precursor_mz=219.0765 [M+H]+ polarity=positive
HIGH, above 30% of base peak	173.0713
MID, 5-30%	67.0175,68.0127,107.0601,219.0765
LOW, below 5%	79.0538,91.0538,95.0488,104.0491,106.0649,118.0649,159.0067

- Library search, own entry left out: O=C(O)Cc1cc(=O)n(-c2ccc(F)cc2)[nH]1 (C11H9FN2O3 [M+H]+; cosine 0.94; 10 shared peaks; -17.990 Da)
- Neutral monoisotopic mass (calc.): 218.0691
- Possible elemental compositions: C11H10N2O3 (+0.4 ppm), C9H12F2N2S (+1.4 ppm), C7H14F3O2P (+4.0 ppm), C6H11ClN6O (+4.3 ppm), C8H11FN2O4 (-4.9 ppm); 7 CHNOPSFCl formulas within 5 ppm
- Proposed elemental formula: C11H10N2O3
- Assign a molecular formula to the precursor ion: C11H11N2O3+
- Annotated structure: O=C(O)CC1=NN(c2ccccc2)C(=O)C1
- Instrument: Orbitrap ID-X
- CE: merged NCE 20/30/60
